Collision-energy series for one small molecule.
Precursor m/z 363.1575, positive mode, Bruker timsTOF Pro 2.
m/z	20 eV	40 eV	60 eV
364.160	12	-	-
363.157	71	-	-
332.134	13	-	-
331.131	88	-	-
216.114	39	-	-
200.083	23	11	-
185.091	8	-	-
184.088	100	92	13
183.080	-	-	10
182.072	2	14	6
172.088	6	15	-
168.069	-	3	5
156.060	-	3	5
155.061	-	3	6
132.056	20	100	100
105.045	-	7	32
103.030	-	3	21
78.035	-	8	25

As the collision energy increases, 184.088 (C11H10N3+) gives way to 132.056 (C7H6N3+) as the dominant ion.
1. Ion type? [M+H]+
2. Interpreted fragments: 331.131 C18H15N6O+; 216.114 C12H14N3O+; 200.083 C11H10N3O+; 184.088 C11H10N3+; 182.072 C11H8N3+; 172.088 C10H10N3+; 132.056 C7H6N3+; 105.045 C6H5N2+
3. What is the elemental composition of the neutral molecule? C19H18N6O2
4. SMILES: COC1(c2nc(-c3ccccn3)no2)CCN(c2ncccc2C#N)CC1
